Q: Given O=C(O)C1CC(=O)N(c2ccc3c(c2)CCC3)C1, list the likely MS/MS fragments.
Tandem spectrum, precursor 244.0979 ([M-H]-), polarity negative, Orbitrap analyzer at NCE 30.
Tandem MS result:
55.0184 = 3.5%, 67.0184 = 5.2%, 99.0082 = 92.7%, 132.0812 = 6.0%, 200.0716 = 5.0%, 200.1075 = 100.0%, 214.0868 = 14.0%, 244.0973 = 27.3%
